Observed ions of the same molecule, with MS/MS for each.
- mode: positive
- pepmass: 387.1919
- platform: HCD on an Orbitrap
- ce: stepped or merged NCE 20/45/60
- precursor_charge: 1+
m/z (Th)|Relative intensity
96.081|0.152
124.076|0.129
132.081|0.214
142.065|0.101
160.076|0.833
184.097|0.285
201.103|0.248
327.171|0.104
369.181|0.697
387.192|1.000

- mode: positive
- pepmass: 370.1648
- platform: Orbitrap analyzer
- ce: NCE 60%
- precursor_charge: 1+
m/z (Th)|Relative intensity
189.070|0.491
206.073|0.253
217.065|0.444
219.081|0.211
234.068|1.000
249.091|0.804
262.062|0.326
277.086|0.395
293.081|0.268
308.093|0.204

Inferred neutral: 369.1581 from 387.1919 as [M+NH4]+, 369.1575 from 370.1648 as [M+H]+
formula	C21H23NO5
fragments	from the [M+NH4]+ precursor, 160.076 C10H10NO+, 142.065 C10H8N+, 132.081 C9H10N+, 124.076 C7H10NO+, 96.081 C6H10N+
np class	Alkaloids; Tyrosine alkaloids
smiles	COc1cc2c(cc1O)C1(OC)Cc3ccc4c(c3C1N(C)CC2)OCO4
reported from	Fumaria rostellata
